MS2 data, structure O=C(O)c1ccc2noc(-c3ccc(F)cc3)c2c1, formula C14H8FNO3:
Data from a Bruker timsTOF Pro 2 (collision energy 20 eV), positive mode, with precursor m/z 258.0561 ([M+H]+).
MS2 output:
166.0658[3%]
185.0643[4%]
194.0609[2%]
212.0514[14%]
213.0591[11%]
214.0668[100%]
240.0460[22%]
258.0564[90%]
